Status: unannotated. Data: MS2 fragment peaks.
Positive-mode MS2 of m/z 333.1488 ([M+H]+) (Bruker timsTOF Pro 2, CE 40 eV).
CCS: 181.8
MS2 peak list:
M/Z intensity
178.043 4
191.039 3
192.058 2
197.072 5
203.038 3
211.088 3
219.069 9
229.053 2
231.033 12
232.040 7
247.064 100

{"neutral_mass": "332.1404", "precursor_ion": "C17H22ClN4O+", "fragments": "247.064 C13H12ClN2O+, 232.040 C12H9ClN2O+, 231.033 C12H8ClN2O+, 219.069 C12H12ClN2+, 197.072 C12H9N2O+", "formula": "C17H21ClN4O", "rdbe": "9", "groups": "amide, primary amine, benzene ring, pyrrolidine, pyrazole, aryl chloride", "smiles": "c1c(Cl)cccc1-n1ncc(C(=O)N2CCC(N)C2)c1C(C)C"}
